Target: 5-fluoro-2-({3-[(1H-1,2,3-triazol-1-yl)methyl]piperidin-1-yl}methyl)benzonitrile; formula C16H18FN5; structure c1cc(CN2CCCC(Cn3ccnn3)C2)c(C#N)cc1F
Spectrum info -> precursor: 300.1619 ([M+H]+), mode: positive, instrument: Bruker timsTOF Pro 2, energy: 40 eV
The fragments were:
**S (above 30% of base peak)** 134.0402 [C8H5FN+]
**M (5-30%)** 98.0967 [C6H12N+],175.0670 [C10H8FN2+],177.0824 [C10H10FN2+],189.0825 [C11H10FN2+]
**W (below 5%)** 107.0296 [C7H4F+],148.0558 [C9H7FN+],149.0527 [C8H6FN2+],161.0532,231.1293 [C14H16FN2+]
